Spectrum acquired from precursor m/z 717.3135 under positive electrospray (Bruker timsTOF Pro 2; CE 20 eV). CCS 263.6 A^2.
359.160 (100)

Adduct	[2M+H]+
Formula	C19H22N2O5
Fragments	359.160 C19H23N2O5+
